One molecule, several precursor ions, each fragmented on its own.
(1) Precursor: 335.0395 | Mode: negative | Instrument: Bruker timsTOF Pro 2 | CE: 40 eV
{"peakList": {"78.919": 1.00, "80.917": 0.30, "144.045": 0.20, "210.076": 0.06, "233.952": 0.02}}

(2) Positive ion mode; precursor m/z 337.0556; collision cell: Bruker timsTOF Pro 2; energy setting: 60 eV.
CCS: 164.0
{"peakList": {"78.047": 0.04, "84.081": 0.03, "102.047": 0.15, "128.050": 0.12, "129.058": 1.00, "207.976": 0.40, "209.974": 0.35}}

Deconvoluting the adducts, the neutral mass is 336.0468 from 335.0395 as [M-H]-; 336.0483 from 337.0556 as [M+H]+.
{"formula": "C15H17BrN2O2", "fragments": "from the [M-H]- precursor, 210.076 C13H10N2O-, 78.919 Br-", "smiles": "O=C(Cc1c[nH]c2cccc(Br)c12)N(CCO)C1CC1"}
